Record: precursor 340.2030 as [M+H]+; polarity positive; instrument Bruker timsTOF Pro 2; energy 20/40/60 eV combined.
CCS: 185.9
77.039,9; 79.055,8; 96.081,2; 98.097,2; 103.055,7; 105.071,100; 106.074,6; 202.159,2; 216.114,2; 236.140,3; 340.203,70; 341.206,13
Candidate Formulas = C14H31Cl2N5 (+0.2 ppm), C20H25N3O2 (+3.1 ppm), C15H31FNO4P (-5.2 ppm); 27 CHNOPSFCl formulas within 10 ppm
Formula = C20H25N3O2
Precursor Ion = C20H26N3O2+
Fragments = 105.071 C8H9+; 103.055 C8H7+; 79.055 C6H7+; 77.039 C6H5+
Diagnostic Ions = 77.039 = phenyl
Groups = amide; tertiary amine; benzene ring; pyridine; piperidine
Smiles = Cc1ccc(CN2CCC(CNC(=O)c3cccc(=O)[nH]3)CC2)cc1
